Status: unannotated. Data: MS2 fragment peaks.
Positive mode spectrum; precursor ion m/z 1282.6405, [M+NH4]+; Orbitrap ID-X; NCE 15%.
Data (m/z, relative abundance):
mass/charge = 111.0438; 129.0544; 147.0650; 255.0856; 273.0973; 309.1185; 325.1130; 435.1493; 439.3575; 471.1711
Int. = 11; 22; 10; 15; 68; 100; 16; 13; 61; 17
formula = C60H96O28
smiles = CC1OC(OC2C(CO)OC(OCC3OC(OC(=O)C45CCC(C)(C)CC4C4=CCC6C7(C)CCC(OC8OC(C(=O)O)C(O)C(OC9OC(CO)C(O)C(O)C9O)C8O)C(C)(C)C7CCC6(C)C4(C)CC5)C(O)C(O)C3O)C(O)C2O)C(O)C(O)C1O
